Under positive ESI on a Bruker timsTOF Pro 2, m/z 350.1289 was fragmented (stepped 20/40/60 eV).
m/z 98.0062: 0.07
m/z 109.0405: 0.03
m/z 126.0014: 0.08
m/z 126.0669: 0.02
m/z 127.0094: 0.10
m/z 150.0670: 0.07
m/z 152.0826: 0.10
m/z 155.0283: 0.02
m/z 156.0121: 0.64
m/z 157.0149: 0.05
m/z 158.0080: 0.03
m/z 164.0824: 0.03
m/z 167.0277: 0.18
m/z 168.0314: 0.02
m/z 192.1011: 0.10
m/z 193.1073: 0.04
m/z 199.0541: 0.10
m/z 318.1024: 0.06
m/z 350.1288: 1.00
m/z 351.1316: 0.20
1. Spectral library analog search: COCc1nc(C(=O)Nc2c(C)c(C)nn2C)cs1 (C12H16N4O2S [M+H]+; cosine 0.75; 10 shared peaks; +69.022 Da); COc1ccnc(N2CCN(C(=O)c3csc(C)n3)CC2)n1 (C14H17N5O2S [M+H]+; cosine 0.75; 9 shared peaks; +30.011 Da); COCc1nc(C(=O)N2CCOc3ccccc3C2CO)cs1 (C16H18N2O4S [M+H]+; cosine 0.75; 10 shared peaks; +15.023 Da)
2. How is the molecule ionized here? [M+H]+
3. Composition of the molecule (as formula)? C15H19N5O3S
4. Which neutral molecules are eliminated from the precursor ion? CH4O (methanol) to 318.1024
5. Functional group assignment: amide; methoxy; piperazine; thiazole; pyrimidine
6. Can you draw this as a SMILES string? COCc1nc(C(=O)N2CCN(c3nccc(OC)n3)CC2)cs1
